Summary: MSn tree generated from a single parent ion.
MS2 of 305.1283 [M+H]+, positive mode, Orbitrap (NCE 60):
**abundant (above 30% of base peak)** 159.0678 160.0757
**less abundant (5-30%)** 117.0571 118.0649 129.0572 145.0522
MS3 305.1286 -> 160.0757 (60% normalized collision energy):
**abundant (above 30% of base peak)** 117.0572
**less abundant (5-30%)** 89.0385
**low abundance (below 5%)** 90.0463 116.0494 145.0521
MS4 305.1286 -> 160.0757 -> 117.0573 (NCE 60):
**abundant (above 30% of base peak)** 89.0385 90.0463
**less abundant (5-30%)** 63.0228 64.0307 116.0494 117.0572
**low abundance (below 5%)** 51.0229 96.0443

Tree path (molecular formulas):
C19H17N2O2+ -(C9H7NO)-> C10H10NO+ -(C2H3O)-> C8H7N+
{"formula": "C19H16N2O2", "smiles": "COc1ccc2nccc(C(=O)N3Cc4ccccc4C3)c2c1"}
